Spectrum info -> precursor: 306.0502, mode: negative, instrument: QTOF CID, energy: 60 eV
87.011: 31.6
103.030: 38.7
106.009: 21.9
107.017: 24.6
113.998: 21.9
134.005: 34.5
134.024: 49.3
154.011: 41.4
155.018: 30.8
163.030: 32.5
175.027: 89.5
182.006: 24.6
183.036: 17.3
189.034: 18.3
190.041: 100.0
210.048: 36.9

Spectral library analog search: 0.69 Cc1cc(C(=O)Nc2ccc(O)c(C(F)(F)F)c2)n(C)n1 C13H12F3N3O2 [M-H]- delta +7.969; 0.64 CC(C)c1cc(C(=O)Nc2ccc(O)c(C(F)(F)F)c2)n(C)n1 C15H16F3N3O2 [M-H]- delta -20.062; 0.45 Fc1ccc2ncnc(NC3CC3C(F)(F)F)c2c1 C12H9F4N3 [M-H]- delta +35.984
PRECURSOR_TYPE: [M-H]-
Give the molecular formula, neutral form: C14H8F3N3O2
Looking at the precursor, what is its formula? C14H7F3N3O2-
Fragment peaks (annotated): 190.041 C12H4N3-, 182.006 C8H2F2NO2-, 163.030 C11H3N2-, 154.011 C7H2F2NO-, 134.024 C7H4NO2-, 134.005 C7HFNO-, 103.030 C6H3N2-, 87.011 C6HN-
Neutral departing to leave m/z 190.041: C2H3F3O2
Annotation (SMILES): c1(C#N)ccc(C(=O)Nc2ccc(O)c(C(F)(F)F)c2)nc1
